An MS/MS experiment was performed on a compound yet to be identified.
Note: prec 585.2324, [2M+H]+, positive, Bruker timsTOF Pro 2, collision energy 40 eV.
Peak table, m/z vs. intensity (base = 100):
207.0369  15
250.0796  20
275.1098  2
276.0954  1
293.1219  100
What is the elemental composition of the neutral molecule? C14H14F2N4O
Which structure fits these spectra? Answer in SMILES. O=C(c1ccn(-c2c(F)cccc2F)n1)N1CCNCC1
